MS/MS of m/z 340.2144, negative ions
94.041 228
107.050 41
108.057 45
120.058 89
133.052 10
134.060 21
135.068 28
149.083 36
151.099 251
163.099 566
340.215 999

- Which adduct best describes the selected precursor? [M-H]-
- Monoisotopic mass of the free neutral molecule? 341.2216
- Possible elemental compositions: C19H27N5O (+0.3 ppm), C11H31N7O3S (+2.2 ppm), C16H28FN5O2 (-3.0 ppm), C14H27F4N5 (+4.2 ppm), C13H29F2N5O3 (-6.4 ppm); 19 CHNOPSFCl formulas within 10 ppm
- What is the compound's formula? C19H27N5O
- State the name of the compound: N-benzyl-N-(propan-2-yl)-2-[4-(4H-1,2,4-triazol-3-yl)piperidin-1-yl]acetamide
- Elucidated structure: CC(C)N(Cc1ccccc1)C(=O)CN1CCC(c2nnc[nH]2)CC1
- MS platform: Bruker timsTOF Pro 2
- Collision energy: stepped 20/40/60 eV
- Collision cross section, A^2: 192.7
